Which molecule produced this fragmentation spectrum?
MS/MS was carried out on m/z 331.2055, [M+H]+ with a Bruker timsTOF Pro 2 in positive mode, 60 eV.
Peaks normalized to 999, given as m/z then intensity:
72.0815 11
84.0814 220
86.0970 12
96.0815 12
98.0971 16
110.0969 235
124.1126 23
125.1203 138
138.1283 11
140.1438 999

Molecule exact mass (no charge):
330.1977
Formula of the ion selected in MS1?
C16H31N2O3S+
Which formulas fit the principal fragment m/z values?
140.1438 C9H18N+, 125.1203 C8H15N+, 110.0969 C7H12N+, 84.0814 C5H10N+
Formula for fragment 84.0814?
C5H10N+
Which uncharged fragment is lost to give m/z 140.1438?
C7H13NO3S
Fingerprint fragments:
84.0814 = tetrahydropyridinium (piperidine type)
Neutral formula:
C16H30N2O3S
Rings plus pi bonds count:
3
Functional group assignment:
amide, tertiary amine, piperidine
Canonical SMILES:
CC(C)C(C(=O)NCC1CCCCS1(=O)=O)N1CCCCC1
